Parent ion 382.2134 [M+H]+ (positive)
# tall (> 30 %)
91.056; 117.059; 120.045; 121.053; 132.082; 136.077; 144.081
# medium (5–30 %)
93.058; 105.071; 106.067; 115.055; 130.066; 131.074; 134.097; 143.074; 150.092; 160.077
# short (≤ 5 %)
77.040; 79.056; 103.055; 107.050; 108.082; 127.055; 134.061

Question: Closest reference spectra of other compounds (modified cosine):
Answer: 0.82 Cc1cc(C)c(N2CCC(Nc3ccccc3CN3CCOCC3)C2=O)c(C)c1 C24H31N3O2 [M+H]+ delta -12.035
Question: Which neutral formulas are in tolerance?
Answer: C22H27N3O3 (+2.3 ppm), C13H32N7O2PS (-3.8 ppm), C18H33ClFNO4 (-5.5 ppm), C15H32FN5OS2 (+7.6 ppm); 51 CHNOPSFCl formulas within 10 ppm
Question: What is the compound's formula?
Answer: C22H27N3O3
Question: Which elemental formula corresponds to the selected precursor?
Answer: C22H28N3O3+
Question: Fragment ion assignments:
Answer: 136.077 C8H10NO+, 132.082 C9H10N+, 121.053 C7H7NO+, 120.045 C7H6NO+, 117.059 C8H7N+
Question: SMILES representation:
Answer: COc1ccccc1N1CCC(Nc2ccccc2CN2CCOCC2)C1=O
Question: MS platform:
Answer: Bruker timsTOF Pro 2
Question: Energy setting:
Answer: 60 eV
Question: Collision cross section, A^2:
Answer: 188.6
